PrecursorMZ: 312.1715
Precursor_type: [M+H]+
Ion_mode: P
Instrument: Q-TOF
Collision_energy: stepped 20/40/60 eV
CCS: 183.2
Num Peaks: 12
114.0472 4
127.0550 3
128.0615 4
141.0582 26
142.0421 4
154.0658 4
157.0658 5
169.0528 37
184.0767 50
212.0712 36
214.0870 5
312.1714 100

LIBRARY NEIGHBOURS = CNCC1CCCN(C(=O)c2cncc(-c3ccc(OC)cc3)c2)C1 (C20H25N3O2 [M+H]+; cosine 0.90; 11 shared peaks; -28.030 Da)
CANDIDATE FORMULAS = C15H22FN3O3 (-1.0 ppm), C18H21N3O2 (+2.7 ppm), C15H22F5N (-9.7 ppm); 25 CHNOPSFCl formulas within 10 ppm
FORMULA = C18H21N3O2
PRECURSOR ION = C18H22N3O2+
FRAGMENTS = 212.0712 C13H10NO2+; 184.0767 C12H10NO+; 169.0528 C11H7NO+
SMILES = C1C(CN)CCN1C(=O)c1cncc(-c2ccc(OC)cc2)c1
